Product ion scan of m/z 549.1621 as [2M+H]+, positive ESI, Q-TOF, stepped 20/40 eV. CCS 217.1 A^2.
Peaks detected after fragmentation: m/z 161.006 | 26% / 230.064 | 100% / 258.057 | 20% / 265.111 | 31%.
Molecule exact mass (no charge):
274.0776
Neutral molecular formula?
C14H14N2O2S
Exercise: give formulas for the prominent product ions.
230.064 C13H12NOS+, 161.006 C9H5OS+
Q: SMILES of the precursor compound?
NC(=O)C1CCCN1C(=O)c1csc2ccccc12
What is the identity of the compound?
1-(1-benzothiophene-3-carbonyl)pyrrolidine-2-carboxamide
